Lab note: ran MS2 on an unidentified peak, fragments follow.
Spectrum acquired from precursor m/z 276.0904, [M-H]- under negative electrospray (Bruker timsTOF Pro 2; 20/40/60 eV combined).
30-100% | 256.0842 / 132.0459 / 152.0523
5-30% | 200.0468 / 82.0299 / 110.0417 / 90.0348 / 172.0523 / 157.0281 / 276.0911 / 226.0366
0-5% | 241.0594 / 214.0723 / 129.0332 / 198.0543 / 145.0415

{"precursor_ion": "C12H11FN5O2-", "neutral_losses": "FH (hydrogen fluoride) to 256.0842", "formula": "C12H12FN5O2", "rdbe": "9", "smiles": "CC(=O)Nc1ccc(F)c(C(=O)Nc2ncnn2C)c1"}
